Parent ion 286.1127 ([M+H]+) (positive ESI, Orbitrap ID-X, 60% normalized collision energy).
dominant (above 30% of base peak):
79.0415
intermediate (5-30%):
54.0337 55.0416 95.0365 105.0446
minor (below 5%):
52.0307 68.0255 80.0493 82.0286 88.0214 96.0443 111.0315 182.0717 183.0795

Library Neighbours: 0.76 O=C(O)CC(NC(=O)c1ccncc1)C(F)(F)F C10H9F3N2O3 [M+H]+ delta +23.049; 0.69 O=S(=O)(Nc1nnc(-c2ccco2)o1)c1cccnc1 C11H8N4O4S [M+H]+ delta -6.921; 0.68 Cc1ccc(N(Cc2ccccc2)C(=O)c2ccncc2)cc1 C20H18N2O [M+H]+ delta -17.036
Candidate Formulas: C9H18F2N3O3P (+0.1 ppm), C8H14F3N5O3 (+1.9 ppm), C9H19NO9 (-2.0 ppm), C14H15N5S (+2.1 ppm), C12H22Cl2FNO (-2.9 ppm); 13 CHNOPSFCl formulas within 5 ppm
Formula: C14H15N5S
Class: Organoheterocyclic compounds / Pyridines and derivatives
Smiles: CN(C)C(=S)NN=C(c1ccccn1)c1ccccn1
Name: Dp44mT
